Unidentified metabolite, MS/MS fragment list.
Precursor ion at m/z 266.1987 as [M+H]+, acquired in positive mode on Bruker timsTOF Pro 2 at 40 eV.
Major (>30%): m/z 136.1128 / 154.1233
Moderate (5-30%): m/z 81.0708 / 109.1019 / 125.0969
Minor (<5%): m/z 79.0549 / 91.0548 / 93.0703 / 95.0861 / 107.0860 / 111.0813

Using [M+H]+, the arithmetic 266.1987 - 1.0073 gives 265.1914 Da for M.
Candidates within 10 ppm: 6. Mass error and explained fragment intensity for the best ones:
C10H24FN5O2 +0.1 ppm, 0%
C13H23N5O +4.4 ppm, 100%
C12H27NO5 +9.4 ppm, 0%
Best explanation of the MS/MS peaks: C13H23N5O (+4.4 ppm, RDBE 5).
Annotated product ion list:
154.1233 C9H16NO+, loss of C4H8N4
136.1128 C9H14N+, loss of C4H10N4O
125.0969 C8H13O+, loss of C5H11N5
109.1019 C8H13+, loss of C5H11N5O
81.0708 C6H9+, loss of C7H15N5O
79.0549 C6H7+, loss of C7H17N5O
Spectrum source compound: CC(C)n1nnnc1CN1CCC(O)C12CCCC2, C13H23N5O.
